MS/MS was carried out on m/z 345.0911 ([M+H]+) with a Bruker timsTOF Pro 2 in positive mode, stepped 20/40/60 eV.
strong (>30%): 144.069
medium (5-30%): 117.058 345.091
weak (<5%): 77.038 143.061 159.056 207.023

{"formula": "C17H16N2O4S", "smiles": "O=S(=O)(Nc1cccc2cccnc12)c1cc(OC)ccc1OC", "name": "2,5-dimethoxy-N-(quinolin-8-yl)benzene-1-sulfonamide"}
